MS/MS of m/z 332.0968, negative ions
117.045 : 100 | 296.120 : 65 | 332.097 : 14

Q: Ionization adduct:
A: [M+Cl]-
Q: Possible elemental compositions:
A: C17H16FN3O (-1.1 ppm), C11H24ClN3O2S (-1.3 ppm), C9H18ClF2N7 (-2.1 ppm); 15 CHNOPSFCl formulas within 5 ppm
Q: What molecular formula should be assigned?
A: C17H16FN3O
Q: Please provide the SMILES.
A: CC(Cn1ncc2ccccc21)C(=O)Nc1ccc(F)cc1
Q: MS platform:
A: Orbitrap ID-X
Q: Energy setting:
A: NCE 15/20/60 merged
